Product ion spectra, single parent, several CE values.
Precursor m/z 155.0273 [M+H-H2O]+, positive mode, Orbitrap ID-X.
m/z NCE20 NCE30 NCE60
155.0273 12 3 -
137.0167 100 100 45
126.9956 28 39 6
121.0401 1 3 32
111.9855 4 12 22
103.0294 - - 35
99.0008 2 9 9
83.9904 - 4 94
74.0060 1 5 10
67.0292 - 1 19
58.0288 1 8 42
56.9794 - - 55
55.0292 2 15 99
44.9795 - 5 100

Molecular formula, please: C6H8N2O2S
Propose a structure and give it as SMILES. CCNc1scnc1C(=O)O
